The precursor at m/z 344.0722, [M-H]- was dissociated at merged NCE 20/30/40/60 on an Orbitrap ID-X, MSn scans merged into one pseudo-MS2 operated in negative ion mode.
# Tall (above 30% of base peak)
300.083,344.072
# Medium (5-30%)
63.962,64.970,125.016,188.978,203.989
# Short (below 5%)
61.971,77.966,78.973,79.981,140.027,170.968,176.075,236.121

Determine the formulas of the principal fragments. 300.083 C14H19ClNO2S-, 203.989 C7H7ClNO2S-, 188.978 C7H6ClO2S-, 64.970 HO2S-, 63.962 O2S-. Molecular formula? C15H20ClNO4S. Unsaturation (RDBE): 6. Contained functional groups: carboxylic acid; sulfonamide; benzene ring; piperidine; aryl chloride. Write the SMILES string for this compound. Cc1ccc(Cl)cc1S(=O)(=O)N1CCCC(CCC(=O)O)C1.
